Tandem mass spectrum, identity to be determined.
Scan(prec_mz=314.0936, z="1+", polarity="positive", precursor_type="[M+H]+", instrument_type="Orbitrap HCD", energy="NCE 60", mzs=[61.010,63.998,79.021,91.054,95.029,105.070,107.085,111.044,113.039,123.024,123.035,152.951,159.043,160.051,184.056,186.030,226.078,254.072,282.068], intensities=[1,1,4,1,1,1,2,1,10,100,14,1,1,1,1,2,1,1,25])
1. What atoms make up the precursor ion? C16H13FN3O3+
2. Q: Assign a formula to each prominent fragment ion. 282.068 C15H9FN3O2+; 123.024 C7H4FO+
3. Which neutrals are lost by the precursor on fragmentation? CH4O (methanol) to 282.068
4. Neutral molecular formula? C16H12FN3O3
5. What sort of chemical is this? Benzophenones
6. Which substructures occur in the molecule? ketone; methoxy; carbamate; benzene ring; imidazole; aryl fluoride
7. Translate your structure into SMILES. c1cc(F)ccc1C(=O)c1ccc2nc(NC(=O)OC)[nH]c2c1
8. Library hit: Flubendazole
